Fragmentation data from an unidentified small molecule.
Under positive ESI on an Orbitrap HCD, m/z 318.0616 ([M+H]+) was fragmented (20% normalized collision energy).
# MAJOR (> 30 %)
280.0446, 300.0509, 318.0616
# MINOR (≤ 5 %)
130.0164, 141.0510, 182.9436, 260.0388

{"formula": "C13H11ClF3N3O", "smiles": "OC(CNc1ncc(Cl)cn1)(c1ccccc1)C(F)(F)F"}
